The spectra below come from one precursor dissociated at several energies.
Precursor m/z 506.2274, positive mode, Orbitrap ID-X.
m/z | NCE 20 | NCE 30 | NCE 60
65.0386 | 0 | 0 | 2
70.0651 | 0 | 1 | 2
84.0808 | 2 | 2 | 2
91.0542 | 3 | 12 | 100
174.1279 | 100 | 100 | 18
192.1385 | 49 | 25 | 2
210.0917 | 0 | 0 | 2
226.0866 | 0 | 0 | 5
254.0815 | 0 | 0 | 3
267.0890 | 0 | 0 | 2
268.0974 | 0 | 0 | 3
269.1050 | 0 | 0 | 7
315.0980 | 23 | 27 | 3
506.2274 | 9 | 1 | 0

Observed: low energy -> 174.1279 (C12H16N+) base peak; high energy -> 91.0542 (C7H7+) base peak.
Q: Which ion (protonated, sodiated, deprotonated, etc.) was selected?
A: [M+H]+
Q: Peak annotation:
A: 315.0980 C16H15N2O5+, 192.1385 C12H18NO+, 174.1279 C12H16N+, 91.0542 C7H7+
Q: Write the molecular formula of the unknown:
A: C28H31N3O6
Q: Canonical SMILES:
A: COC(=O)C1=C(C)NC(C)=C(C(=O)OC2CCCN(Cc3ccccc3)C2)C1c1cccc([N+](=O)[O-])c1
Q: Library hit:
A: Benidipine
